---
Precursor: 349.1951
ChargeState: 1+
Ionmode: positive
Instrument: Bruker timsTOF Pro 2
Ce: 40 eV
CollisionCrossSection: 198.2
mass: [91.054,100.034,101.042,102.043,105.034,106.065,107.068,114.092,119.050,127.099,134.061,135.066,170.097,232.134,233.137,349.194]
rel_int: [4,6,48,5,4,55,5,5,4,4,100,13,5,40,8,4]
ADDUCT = [M+H]+
CANDIDATE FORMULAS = C19H28N2O2S (+1.9 ppm), C17H33O3PS (-2.8 ppm), C14H29ClN6S (+4.4 ppm), C14H28F4N2OS (+5.7 ppm), C11H25ClN10O (-6.6 ppm); 43 CHNOPSFCl formulas within 10 ppm
FORMULA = C19H28N2O2S
FRAGMENTS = 232.134 C14H18NO2+, 170.097 C12H12N+, 134.061 C8H8NO+, 127.099 C7H13NO+, 114.092 C6H12NO+, 106.065 C7H8N+, 101.042 C5H9S+, 100.034 C5H8S+
NAME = 4-{[4-(hydroxymethyl)piperidin-1-yl]methyl}-N-(thian-3-yl)benzamide
SMILES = O=C(NC1CCCSC1)c1ccc(CN2CCC(CO)CC2)cc1
